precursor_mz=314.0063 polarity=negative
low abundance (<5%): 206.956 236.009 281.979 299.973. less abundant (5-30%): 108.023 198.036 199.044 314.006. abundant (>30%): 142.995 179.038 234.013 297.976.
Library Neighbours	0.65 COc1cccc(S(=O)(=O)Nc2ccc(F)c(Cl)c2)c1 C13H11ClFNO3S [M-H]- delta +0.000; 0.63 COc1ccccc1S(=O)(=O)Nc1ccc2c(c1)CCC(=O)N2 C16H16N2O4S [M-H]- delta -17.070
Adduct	[M-H]-
Neutral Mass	315.0132
Formula	C13H11ClFNO3S
Fragments	297.976 C12H6ClFNO3S-, 281.979 C12H6ClFNO2S-, 206.956 C6H3ClFNO2S-
Neutral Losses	CH4O (methanol) to 281.979
Smiles	COc1ccccc1S(=O)(=O)Nc1ccc(F)c(Cl)c1
Name	N-(3-chloro-4-fluorophenyl)-2-methoxybenzene-1-sulfonamide
Instrument	Bruker timsTOF Pro 2
Collision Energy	40 eV
Ccs	162.9
